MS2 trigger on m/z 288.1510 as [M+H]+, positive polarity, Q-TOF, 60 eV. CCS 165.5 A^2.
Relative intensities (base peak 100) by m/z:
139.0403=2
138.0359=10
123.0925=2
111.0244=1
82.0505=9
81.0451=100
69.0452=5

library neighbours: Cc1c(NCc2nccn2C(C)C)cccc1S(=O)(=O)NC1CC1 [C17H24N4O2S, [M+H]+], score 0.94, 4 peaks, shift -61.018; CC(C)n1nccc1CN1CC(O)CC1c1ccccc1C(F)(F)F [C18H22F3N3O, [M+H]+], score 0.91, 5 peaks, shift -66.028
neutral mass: 287.1434
formula: C16H18FN3O
fragments: 138.0359 C7H5FNO+; 81.0451 C4H5N2+; 69.0452 C3H5N2+
smiles: C#CCOc1cc(F)ccc1NCc1nccn1C(C)C
